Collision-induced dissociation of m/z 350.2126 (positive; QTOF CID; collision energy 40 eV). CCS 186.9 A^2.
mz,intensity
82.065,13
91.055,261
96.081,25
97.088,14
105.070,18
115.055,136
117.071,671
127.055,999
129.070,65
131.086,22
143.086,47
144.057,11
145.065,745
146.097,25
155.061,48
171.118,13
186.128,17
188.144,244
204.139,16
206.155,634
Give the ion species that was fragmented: [M+H]+. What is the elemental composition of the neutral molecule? C23H27NO2. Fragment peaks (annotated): 206.155 C13H20NO+, 145.065 C10H9O+, 127.055 C10H7+, 117.071 C9H9+, 91.055 C7H7+. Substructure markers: 91.055 = benzyl/tropylium. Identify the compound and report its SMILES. O=C(C1CC1c1ccccc1)N1CCC(CO)(Cc2ccccc2)CC1. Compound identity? {4-benzyl-1-[(1S,2S)-2-phenylcyclopropanecarbonyl]piperidin-4-yl}methanol.
